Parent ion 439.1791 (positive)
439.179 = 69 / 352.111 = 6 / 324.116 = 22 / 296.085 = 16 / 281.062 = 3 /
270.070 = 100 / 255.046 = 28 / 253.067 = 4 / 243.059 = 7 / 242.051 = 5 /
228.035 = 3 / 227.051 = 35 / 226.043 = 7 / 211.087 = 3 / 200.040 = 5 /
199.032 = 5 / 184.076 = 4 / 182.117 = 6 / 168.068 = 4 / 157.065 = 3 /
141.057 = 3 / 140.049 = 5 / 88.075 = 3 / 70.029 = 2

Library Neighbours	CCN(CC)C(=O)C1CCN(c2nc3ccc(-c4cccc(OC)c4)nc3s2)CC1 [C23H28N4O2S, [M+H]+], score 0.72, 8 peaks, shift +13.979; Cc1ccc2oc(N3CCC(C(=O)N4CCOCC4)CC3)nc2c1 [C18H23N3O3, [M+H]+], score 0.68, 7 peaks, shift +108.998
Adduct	[M+H]+
Neutral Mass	438.1726
Formula	C23H26N4O3S
Fragments	324.116 C18H18N3OS+; 296.085 C16H14N3OS+; 270.070 C14H12N3OS+; 243.059 C13H11N2OS+; 226.043 C12H8N3S+
Name	4-{1-[5-(4-METHOXYPHENYL)-[1,3]THIAZOLO[5,4-B]PYRIDIN-2-YL]PIPERIDINE-4-CARBONYL}MORPHOLINE
Smiles	COc1ccc(-c2ccc3nc(N4CCC(C(=O)N5CCOCC5)CC4)sc3n2)cc1
Instrument	Orbitrap ID-X, MSn scans merged into one pseudo-MS2
Collision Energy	stepped or merged NCE 20/40/60
